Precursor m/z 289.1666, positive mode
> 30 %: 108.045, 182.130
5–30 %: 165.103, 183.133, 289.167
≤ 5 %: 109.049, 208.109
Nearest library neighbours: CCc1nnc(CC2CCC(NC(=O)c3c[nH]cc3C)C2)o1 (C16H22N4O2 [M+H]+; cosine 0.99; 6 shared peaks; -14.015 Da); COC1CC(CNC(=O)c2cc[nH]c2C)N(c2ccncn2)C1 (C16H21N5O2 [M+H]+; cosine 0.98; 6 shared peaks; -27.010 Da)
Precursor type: [M+H]+
Deduce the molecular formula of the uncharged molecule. C15H20N4O2
Major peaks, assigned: 208.109 C10H14N3O2+; 182.130 C9H16N3O+; 165.103 C9H13N2O+; 108.045 C6H6NO+
Annotation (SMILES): Cc1nnc(CC2CCC(NC(=O)c3c[nH]cc3C)C2)o1
Instrument: Bruker timsTOF Pro 2
Collision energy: 20 eV
Collision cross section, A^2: 165.9
